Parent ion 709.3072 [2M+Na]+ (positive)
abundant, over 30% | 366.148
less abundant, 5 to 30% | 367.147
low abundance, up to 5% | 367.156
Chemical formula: C20H22FNO3
Fragment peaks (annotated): 366.148 C20H22FNNaO3+
Instrument: Bruker timsTOF Pro 2
Collision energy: 20 eV
CCS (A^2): 255.9
